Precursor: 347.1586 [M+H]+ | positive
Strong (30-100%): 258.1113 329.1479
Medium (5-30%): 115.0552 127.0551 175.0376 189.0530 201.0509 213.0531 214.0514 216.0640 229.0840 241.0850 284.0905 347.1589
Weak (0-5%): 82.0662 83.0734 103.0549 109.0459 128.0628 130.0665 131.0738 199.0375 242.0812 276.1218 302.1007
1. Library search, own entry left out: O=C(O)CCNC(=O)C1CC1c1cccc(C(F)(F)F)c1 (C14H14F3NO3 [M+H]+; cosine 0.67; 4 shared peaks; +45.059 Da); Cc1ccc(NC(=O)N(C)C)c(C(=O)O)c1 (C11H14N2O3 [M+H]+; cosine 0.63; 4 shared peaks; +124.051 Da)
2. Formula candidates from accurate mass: C17H25F2O3P (+1.1 ppm), C12H27ClN2O7 (+1.9 ppm), C16H21F3N2O3 (+2.6 ppm), C24H23Cl (+7.2 ppm); 67 CHNOPSFCl formulas within 10 ppm
3. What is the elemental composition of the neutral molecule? C16H21F3N2O3
4. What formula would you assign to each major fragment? 329.1479 C16H20F3N2O2+, 258.1113 C15H16NO3+, 229.0840 C12H12F3O+, 216.0640 C10H9F3NO+, 175.0376 C8H6F3O+
5. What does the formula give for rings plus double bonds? 6
6. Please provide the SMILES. CCNC(=O)N1CCC(O)(Cc2ccc(OC(F)(F)F)cc2)CC1
7. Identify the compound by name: N-ethyl-4-hydroxy-4-{[4-(trifluoromethoxy)phenyl]methyl}piperidine-1-carboxamide
8. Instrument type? Bruker timsTOF Pro 2
9. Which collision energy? 20/40/60 eV combined
10. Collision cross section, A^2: 183.8
